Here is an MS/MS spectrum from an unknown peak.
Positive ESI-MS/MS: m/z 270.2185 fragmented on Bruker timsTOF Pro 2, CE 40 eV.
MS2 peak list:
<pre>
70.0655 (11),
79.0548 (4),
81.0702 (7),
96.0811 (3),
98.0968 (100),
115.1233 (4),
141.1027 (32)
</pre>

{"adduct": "[M+H]+", "fragments": "141.1027 C7H13N2O+, 98.0968 C6H12N+, 81.0702 C6H9+, 79.0548 C6H7+, 70.0655 C4H8N+", "formula": "C14H27N3O2", "smiles": "COCCC1(CNC(=O)NC2CCCN(C)C2)CC1", "name": "3-{[1-(2-methoxyethyl)cyclopropyl]methyl}-1-(1-methylpiperidin-3-yl)urea"}
